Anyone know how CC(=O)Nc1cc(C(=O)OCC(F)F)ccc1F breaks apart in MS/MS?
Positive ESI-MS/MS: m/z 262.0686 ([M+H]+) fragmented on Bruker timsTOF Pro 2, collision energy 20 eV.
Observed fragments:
tall, over 30%: 180.046. medium, 5 to 30%: 138.036	220.058	262.069.
